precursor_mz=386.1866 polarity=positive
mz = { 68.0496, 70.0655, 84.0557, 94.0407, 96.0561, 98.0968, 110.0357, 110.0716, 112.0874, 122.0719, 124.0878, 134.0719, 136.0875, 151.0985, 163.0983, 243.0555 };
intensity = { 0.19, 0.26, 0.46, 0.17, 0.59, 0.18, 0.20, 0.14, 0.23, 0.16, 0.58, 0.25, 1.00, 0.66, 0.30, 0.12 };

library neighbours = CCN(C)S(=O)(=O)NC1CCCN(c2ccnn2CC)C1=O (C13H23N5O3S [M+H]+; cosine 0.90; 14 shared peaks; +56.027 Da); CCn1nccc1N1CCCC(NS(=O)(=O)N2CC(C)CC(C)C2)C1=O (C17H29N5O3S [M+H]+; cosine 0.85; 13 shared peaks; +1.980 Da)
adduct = [M+H]+
formula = C16H27N5O4S
precursor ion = C16H28N5O4S+
smiles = CCn1nccc1N1CCCC(NS(=O)(=O)N2CC(C)OC(C)C2)C1=O
instrument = Bruker timsTOF Pro 2
collision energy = 60 eV
ccs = 191.4
